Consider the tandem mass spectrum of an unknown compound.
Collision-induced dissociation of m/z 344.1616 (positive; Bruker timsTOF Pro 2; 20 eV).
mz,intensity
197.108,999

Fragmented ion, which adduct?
[M+H]+
Assigned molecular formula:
C18H21N3O4
Propose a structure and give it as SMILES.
COC(=O)N(C)CC(=O)OCc1nn(-c2ccccc2)c2c1CCC2
